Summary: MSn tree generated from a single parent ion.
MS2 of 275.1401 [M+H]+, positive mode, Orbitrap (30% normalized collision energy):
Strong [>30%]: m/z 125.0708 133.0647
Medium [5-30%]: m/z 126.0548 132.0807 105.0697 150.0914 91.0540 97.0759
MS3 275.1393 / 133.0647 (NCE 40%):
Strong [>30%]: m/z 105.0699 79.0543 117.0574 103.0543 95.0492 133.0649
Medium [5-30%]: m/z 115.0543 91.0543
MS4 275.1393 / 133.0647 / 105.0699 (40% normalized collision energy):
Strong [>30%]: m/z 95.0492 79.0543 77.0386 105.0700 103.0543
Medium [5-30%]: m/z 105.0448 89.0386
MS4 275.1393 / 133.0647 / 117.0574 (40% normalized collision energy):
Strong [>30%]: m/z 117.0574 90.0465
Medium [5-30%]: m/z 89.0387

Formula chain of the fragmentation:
C15H19N2O3+, minus C6H10N2O2 gives C9H9O+, minus CO gives C8H9+
{"formula": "C15H18N2O3", "smiles": "O=C(CC1CCNC1=O)NC1(c2ccccc2)COC1"}
